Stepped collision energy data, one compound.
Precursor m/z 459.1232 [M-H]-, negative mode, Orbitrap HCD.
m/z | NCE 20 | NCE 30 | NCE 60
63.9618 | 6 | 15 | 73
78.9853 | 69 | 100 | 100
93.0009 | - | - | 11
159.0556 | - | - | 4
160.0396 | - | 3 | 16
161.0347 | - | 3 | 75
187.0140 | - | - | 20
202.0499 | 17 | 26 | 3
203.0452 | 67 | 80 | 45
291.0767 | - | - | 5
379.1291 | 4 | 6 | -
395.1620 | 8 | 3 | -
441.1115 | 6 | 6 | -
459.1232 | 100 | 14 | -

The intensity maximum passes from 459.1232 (C22H23N2O7S-) at low energy to 78.9853 (CH3O2S-) at high energy.
Interpreted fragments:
203.0452 C10H7N2O3-; 202.0499 C11H8NO3-; 187.0140 C9H3N2O3-; 161.0347 C8H5N2O2-; 160.0396 C9H6NO2-; 93.0009 C2H5O2S-; 78.9853 CH3O2S-; 63.9618 O2S-
Formula:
C22H24N2O7S
In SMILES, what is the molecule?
CCOc1cc(C(CS(C)(=O)=O)N2C(=O)c3cccc(NC(C)=O)c3C2=O)ccc1OC
Compound:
Apremilast
